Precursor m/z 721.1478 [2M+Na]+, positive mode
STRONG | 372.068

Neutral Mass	349.0784
Formula	C17H16FNO4S
Instrument	Bruker timsTOF Pro 2
Collision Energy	60 eV
Ccs	245.4
